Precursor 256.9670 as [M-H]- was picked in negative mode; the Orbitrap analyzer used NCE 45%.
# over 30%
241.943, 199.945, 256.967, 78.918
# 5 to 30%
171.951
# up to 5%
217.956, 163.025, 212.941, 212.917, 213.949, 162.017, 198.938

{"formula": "C7H7BrN4O2", "smiles": "Cn1c(=O)c2[nH]c(Br)nc2n(C)c1=O", "name": "8-Bromotheophylline"}
